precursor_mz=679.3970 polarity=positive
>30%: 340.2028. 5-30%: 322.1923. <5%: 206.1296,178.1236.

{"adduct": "[2M+H]+", "formula": "C20H25N3O2", "smiles": "CC1(c2ccccc2)CN(C(=O)Cc2n[nH]c3c2CCCC3)CCO1", "instrument": "Bruker timsTOF Pro 2", "collision_energy": "40 eV", "ccs": "255.3"}
